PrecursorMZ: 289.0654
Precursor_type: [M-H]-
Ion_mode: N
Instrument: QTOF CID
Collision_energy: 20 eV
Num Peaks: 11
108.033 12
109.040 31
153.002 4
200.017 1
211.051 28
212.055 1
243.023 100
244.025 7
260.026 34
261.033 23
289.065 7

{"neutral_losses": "C2H4 (ethylene) to 261.033", "formula": "C14H14N2O3S", "smiles": "CCS(=O)c1ccccc1C(=O)Nc1ncccc1O", "name": "2-(ethanesulfinyl)-N-(3-hydroxypyridin-2-yl)benzamide"}
